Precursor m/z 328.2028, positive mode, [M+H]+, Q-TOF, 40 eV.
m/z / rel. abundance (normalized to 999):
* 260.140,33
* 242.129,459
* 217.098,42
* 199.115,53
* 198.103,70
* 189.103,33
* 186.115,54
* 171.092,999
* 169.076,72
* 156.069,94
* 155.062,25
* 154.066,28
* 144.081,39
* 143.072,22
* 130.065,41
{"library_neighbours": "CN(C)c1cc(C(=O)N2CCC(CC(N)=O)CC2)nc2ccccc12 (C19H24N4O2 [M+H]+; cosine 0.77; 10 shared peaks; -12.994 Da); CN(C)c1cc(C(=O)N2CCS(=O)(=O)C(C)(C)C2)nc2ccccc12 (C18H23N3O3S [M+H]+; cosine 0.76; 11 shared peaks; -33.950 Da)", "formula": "C19H25N3O2", "fragments": "242.129 C14H16N3O+; 171.092 C11H11N2+; 156.069 C10H8N2+", "groups": "amide, benzene ring, pyridine, morpholine", "smiles": "CCC1(C)COCCN1C(=O)c1cc(N(C)C)c2ccccc2n1", "name": "2-(3-ethyl-3-methylmorpholine-4-carbonyl)-N,N-dimethylquinolin-4-amine"}
